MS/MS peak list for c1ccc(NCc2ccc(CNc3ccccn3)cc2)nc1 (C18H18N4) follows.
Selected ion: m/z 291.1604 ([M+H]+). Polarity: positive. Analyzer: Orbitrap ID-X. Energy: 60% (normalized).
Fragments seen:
79.0412:13[C5H5N+] 91.0538:19[C7H7+] 93.0694:6[C7H9+] 96.0439:84 103.0538:10[C8H7+] 104.0615:9[C8H8+] 105.0443:11[C6H5N2+] 107.0599:9[C6H7N2+] 119.0725:100[C8H9N+] 170.0963:7 180.0807:7[C13H10N+] 182.0837:17[C12H10N2+] 195.0916:6[C13H11N2+] 196.0993:9[C13H12N2+] 197.1072:42[C13H13N2+]
